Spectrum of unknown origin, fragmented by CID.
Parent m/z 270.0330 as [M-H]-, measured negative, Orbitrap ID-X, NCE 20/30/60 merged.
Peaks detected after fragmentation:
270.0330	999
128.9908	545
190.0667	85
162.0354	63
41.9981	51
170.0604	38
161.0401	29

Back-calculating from [M-H]-, 270.0330 + 1.0073 yields a neutral mass of 271.0403 Da.
Formula: C12H11ClFNO3, -3.2 ppm, RDBE 7 (one of 16 candidates at 5 ppm).
My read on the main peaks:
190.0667 C11H9FNO-, loss of CHClO2
170.0604 C11H8NO-, loss of CH2ClFO2
128.9908 C6H3ClF-, loss of C6H7NO3
41.9981 CNO-, loss of C11H10ClFO2; cyanate
Fragmentation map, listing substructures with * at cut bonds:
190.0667 *c1c(F)cccc1C(=O)N1CCCC1*
128.9908 *c1cccc(F)c1Cl
Our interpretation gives (2R)-1-(2-chloro-3-fluorobenzoyl)pyrrolidine-2-carboxylic acid (C12H11ClFNO3): O=C(O)C1CCCN1C(=O)c1cccc(F)c1Cl
